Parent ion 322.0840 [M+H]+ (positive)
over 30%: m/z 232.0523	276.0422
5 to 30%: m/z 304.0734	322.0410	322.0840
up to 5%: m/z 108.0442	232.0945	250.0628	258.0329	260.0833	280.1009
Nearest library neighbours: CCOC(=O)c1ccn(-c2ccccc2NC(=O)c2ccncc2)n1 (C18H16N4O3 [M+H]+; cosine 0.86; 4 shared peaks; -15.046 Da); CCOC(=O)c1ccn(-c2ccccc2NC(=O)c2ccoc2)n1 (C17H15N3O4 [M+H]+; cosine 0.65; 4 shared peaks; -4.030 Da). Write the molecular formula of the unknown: C16H16ClNO4. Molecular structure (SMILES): CCOC(=O)c1cc(-c2cc(Cl)ccc2C(=O)O)n(C)c1C. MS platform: Orbitrap ID-X. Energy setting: NCE 20.
